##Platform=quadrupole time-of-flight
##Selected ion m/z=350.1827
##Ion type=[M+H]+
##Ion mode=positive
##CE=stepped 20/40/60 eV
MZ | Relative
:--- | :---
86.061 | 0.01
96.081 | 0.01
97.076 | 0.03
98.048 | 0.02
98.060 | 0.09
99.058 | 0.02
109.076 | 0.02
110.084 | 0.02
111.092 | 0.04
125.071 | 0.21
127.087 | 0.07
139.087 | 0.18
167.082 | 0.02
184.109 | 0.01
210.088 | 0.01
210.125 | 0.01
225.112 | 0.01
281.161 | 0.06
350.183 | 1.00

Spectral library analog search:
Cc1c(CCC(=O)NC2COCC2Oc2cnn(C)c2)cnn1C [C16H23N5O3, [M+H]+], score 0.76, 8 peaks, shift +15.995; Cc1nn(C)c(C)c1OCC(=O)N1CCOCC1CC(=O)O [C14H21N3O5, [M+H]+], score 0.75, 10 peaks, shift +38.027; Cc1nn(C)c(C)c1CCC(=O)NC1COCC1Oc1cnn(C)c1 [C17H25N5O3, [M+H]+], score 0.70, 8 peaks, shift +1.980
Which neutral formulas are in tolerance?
C16H23N5O4 (+1.2 ppm), C19H22F3N3 (-3.3 ppm), C18H27ClF3N (-8.6 ppm); 33 CHNOPSFCl formulas within 10 ppm
Formula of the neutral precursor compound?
C16H23N5O4
Canonical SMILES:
O1CC(NC(=O)COc2c(C)nn(C)c2C)C(Oc2cnn(C)c2)C1
